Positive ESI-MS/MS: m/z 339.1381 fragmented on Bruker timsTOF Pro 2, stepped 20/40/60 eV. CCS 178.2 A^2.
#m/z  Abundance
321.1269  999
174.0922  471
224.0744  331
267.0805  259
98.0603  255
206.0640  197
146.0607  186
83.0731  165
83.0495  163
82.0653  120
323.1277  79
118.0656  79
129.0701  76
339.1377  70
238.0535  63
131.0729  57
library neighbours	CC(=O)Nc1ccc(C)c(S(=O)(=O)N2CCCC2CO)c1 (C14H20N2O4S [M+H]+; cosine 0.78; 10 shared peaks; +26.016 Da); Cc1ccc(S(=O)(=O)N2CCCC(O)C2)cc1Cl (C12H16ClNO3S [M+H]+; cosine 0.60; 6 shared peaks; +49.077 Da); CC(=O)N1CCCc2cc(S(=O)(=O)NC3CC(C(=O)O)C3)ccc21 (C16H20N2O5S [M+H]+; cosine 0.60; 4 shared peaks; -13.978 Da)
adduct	[M+H]+
formula	C16H22N2O4S
neutral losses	H2O (water) to 321.1269
rdbe	7
groups	amide, alcohol, sulfonamide, benzene ring, piperidine
name	N-{3-[(3-hydroxypiperidin-1-yl)sulfonyl]phenyl}cyclobutanecarboxamide
smiles	O=C(Nc1cccc(S(=O)(=O)N2CCCC(O)C2)c1)C1CCC1
